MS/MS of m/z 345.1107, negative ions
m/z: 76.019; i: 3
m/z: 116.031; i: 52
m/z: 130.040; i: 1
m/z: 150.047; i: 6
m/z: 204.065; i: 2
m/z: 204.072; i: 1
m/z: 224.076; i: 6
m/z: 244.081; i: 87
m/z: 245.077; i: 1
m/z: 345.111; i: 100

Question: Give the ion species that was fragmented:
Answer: [M-H]-
Question: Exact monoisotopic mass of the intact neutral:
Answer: 346.1188
Question: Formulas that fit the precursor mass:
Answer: C12H19ClF4N4O (-1.1 ppm), C13H17F3N6S (-2.2 ppm), C12H20Cl2N8 (-2.4 ppm), C15H15FN6O3 (-2.9 ppm), C11H19FN8S2 (+6.3 ppm); 85 CHNOPSFCl formulas within 10 ppm
Question: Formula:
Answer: C13H17F3N6S
Question: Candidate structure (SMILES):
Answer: CC(C)c1nsc(NCc2nnc3n2CCC(C(F)(F)F)C3)n1
Question: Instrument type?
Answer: Bruker timsTOF Pro 2
Question: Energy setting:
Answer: 20/40/60 eV combined
Question: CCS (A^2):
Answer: 197.1
